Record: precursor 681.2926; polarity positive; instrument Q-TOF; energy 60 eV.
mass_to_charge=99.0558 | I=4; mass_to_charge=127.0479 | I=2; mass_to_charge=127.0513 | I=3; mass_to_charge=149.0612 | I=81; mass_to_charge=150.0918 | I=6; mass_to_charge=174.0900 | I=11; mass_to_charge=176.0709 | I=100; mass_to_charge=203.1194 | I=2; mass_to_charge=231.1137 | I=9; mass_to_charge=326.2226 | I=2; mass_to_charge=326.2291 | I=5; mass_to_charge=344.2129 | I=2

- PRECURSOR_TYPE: [2M+H]+
- Neutral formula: C19H20N2O4
- RDB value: 11
- Functional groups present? phenol, urea, benzene ring
- Structure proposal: O=C(NCc1ccc2c(c1)OCCO2)N1CCc2ccc(O)cc2C1
